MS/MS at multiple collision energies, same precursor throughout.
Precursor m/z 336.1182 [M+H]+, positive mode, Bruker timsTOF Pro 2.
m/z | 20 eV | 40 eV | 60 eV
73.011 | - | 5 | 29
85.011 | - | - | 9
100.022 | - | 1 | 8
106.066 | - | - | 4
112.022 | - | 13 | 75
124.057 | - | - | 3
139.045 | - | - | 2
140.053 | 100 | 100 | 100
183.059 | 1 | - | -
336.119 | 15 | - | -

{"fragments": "140.053 C7H10NS+, 112.022 C5H6NS+", "formula": "C16H18FN3O2S", "smiles": "CCC(NC(=O)C(=O)Nc1ccc(C)cc1F)c1ncc(C)s1"}
